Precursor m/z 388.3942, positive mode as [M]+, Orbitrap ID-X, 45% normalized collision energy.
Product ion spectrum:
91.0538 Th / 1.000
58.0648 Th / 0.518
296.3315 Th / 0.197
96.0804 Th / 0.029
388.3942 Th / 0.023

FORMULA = C27H50N+
NEUTRAL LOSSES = C7H8 (toluene) to 296.3315
DIAGNOSTIC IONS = 91.0538 = benzyl/tropylium; 58.0648 = dimethyliminium
CLASS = Phenylmethylamines
GROUPS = quaternary ammonium, benzene ring, long alkyl chain
NAME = N-Benzyldimethylstearyl ammonium
SMILES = CCCCCCCCCCCCCCCCCC[N+](C)(C)Cc1ccccc1
